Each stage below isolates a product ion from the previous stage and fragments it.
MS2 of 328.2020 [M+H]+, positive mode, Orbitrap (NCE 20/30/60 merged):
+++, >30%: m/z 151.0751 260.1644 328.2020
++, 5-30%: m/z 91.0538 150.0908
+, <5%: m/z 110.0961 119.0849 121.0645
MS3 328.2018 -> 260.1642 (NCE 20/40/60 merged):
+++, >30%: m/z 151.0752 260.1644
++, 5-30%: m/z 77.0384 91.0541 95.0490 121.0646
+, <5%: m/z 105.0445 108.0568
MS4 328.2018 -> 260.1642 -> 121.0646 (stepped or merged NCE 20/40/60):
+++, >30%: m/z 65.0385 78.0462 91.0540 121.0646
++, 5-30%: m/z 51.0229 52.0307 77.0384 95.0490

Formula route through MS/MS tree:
C19H26N3O2+ -(C3H4N2)-> C16H22NO2+ -(C8H13NO)-> C8H9O+
Question: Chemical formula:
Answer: C19H25N3O2
Question: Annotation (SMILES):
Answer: COc1cc(CN2C3CCC2CC(n2cccn2)C3)cc(OC)c1
